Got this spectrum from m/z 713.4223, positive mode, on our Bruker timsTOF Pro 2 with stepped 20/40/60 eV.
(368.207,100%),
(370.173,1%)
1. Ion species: [2M+Na]+
2. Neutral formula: C18H27N5O2
3. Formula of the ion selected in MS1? C36H54N10NaO4+
4. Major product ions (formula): 368.207 C18H27N5NaO2+
5. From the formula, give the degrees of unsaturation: 8
